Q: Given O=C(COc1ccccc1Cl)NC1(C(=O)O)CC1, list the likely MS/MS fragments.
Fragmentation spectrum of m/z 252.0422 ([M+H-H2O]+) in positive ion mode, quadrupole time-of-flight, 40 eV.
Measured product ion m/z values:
mass: [69.0579,75.0236,77.0382,78.0469,97.0525,110.9999,113.0158,115.0548,141.0103,143.0732,171.0673]
I: [0.08,0.03,0.07,0.02,1.00,0.11,0.04,0.02,0.18,0.05,0.06]
